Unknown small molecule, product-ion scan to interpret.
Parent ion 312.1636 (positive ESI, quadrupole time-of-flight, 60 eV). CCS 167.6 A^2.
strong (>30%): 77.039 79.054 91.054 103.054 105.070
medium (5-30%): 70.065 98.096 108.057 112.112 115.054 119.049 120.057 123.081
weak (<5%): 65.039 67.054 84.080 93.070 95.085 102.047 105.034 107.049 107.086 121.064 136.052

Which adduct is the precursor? [M+H]+. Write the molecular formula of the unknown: C16H25NO3S. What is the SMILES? C1C(C)CC(C)CN1S(=O)(=O)c1c(C)cc(C)cc1OC.
